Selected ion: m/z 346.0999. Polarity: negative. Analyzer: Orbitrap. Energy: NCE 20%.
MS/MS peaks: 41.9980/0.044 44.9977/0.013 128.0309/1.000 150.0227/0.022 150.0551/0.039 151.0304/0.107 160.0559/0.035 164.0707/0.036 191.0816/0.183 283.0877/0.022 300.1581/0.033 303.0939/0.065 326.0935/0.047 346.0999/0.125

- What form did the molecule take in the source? [M-H]-
- Neutral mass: 347.1081
- Assign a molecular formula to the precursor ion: C17H14F2N3O3-
- Exercise: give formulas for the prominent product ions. 326.0935 C17H13FN3O3-, 191.0816 C10H11N2O2-, 128.0309 C6H4F2N-
- Formula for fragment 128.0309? C6H4F2N-
- Which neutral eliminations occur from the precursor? FH (hydrogen fluoride) to 326.0935
- Fingerprint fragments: 41.9980 = cyanate
- Best-fit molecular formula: C17H15F2N3O3
- Index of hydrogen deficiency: 11
- Which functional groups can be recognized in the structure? urea; benzene ring; furan; aryl fluoride
- What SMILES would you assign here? Cc1noc(C)c1-c1ccc(CNC(=O)Nc2c(F)cccc2F)o1
